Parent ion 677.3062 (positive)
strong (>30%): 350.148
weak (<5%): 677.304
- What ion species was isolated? [2M+Na]+
- Which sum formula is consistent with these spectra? C18H21N3O3
- MS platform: Bruker timsTOF Pro 2
- CE: 20 eV
- Collision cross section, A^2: 251.2
